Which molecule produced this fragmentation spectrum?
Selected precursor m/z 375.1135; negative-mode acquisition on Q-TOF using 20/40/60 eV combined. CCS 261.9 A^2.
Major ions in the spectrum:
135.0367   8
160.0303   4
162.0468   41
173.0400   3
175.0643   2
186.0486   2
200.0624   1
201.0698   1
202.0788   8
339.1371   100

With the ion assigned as [M+Cl]-, the free molecule has mass 375.1135 - 34.9694 = 340.1441.
Taking C17H17FN6O from the 62 candidates at 10 ppm (-2.0 ppm error, RDBE 12).
Subformula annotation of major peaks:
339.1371 C17H16FN6O-, loss of hydrogen chloride (ClH)
202.0788 C11H9FN3-, loss of C6H8ClN3O
162.0468 C8H5FN3-, loss of C9H12ClN3O
160.0303 C8H3FN3-, loss of C9H14ClN3O
The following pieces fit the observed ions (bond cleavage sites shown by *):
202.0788 *CCC(*)Nc1ncnc2ccc(F)cc12
162.0468 *Nc1ncnc2ccc(F)cc12
160.0303 *Nc1ncnc2ccc(F)cc12
Pretty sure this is Cn1nccc1C1NC(=O)CCC1Nc1ncnc2ccc(F)cc12 - formula checks out as C17H17FN6O.
